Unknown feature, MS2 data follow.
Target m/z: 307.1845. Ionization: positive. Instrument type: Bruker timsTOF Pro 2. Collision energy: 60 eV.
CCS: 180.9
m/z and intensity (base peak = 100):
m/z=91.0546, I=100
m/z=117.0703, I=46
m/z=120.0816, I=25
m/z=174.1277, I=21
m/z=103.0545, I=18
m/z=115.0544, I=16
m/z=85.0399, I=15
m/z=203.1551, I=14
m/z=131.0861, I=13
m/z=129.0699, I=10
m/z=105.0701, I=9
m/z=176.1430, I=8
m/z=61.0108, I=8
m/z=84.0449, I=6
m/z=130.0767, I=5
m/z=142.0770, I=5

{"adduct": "[M+H]+", "neutral_mass": "306.1766", "precursor_ion": "C17H27N2OS+", "fragments": "120.0816 C8H10N+; 117.0703 C9H9+; 91.0546 C7H7+", "diagnostic_ions": "91.0546 = benzyl/tropylium", "formula": "C17H26N2OS", "rdbe": "6", "groups": "amide, primary amine, thioether, benzene ring, pyrrolidine", "smiles": "S(C)CCC(N)C(=O)N1CC(c2ccccc2)C(C)(C)C1"}
